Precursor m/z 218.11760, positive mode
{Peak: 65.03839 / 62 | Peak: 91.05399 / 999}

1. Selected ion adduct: [M+H]+
2. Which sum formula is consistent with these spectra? C13H15NO2
3. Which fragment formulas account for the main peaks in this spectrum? 91.05399 C7H7+, 65.03839 C5H5+
4. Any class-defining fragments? 91.05399 = benzyl/tropylium
5. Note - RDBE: 7
6. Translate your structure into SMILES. CC(=O)C1CCC(=O)N1Cc1ccccc1
7. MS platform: Orbitrap ID-X
8. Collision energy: NCE 60
